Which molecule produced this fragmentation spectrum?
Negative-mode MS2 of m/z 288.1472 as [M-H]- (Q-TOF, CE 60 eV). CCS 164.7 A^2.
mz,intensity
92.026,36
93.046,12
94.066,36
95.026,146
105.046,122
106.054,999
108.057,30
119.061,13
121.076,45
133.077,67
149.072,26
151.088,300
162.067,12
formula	C14H19N5O2
smiles	CN(Cc1cc[nH]n1)C(=O)C1CCCOC1c1cn[nH]c1
